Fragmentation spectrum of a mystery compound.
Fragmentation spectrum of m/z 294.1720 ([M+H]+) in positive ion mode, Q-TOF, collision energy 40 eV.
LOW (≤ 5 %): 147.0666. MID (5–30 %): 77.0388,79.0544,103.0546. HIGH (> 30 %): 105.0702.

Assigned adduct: [M+H]+. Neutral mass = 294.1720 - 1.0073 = 293.1647 Da.
15 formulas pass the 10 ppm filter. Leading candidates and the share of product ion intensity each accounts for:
C17H19N5 +2.3 ppm, 100%
C16H24ClN3 -3.9 ppm, 100%
C16H23NO4 +6.9 ppm, 100%
Coverage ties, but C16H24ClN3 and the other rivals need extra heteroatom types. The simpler C17H19N5 is right (+2.3 ppm; RDBE 11).
Reading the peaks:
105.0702 C8H9+, loss of C9H11N5
103.0546 C8H7+, loss of C9H13N5
79.0544 C6H7+, loss of C11H13N5
77.0388 C6H5+, loss of C11H15N5; phenyl
What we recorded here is 3-{4-[(2-methylphenyl)methyl]piperazin-1-yl}pyrazine-2-carbonitrile, with formula C17H19N5 and SMILES Cc1ccccc1CN1CCN(c2nccnc2C#N)CC1.
